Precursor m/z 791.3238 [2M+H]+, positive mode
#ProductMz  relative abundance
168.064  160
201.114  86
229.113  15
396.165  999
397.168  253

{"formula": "C18H20F3N5O2", "fragments": "201.114 C11H13N4+", "smiles": "O=C(C1COCCN1CC(F)(F)F)N1CCn2c(nnc2-c2ccccc2)C1", "instrument": "Bruker timsTOF Pro 2", "collision_energy": "stepped 20/40/60 eV", "ccs": "271.9"}
